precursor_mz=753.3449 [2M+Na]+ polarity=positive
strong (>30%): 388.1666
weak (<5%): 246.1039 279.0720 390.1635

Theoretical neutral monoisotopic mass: 365.1773
What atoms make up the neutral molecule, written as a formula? C18H27N3O3S
Which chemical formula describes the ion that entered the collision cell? C36H54N6NaO6S2+
Can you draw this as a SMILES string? O=C(COCC1CCCO1)N(Cc1nccs1)C1CC12CCNCC2
Instrument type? Bruker timsTOF Pro 2
CE: 60 eV
Collision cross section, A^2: 267.2
